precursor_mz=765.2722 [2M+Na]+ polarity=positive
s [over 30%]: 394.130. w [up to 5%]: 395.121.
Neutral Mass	371.1416
Formula	C18H21N5O2S
Rdbe	11
Instrument	Bruker timsTOF Pro 2
Collision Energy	20 eV
Ccs	260.6
